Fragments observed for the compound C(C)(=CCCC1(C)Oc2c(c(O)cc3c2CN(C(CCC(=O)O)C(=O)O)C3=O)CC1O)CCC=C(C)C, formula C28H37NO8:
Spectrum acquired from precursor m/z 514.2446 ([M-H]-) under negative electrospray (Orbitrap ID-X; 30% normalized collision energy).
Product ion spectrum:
514.242 16
470.252 24
452.242 36
434.231 7
276.086 100
264.086 4
262.071 5
258.076 20
